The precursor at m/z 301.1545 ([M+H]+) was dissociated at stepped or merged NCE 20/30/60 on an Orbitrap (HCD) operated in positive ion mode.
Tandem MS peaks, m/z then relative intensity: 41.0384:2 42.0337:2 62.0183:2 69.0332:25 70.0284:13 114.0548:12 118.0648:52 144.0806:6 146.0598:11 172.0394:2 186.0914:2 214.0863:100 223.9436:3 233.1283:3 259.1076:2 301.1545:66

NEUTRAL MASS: 300.1474
PRECURSOR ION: C17H21N2O3+
FRAGMENTS: 214.0863 C13H12NO2+, 118.0648 C8H8N+, 114.0548 C5H8NO2+, 70.0284 C3H4NO+, 69.0332 C4H5O+
NEUTRAL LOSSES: C4H9NO (morpholine) to 214.0863
FORMULA: C17H20N2O3
RDBE: 9
GROUPS: amide, benzene ring, morpholine
SMILES: O=C(c1cccc2c1CCN2C(=O)C1CC1)N1CCOCC1
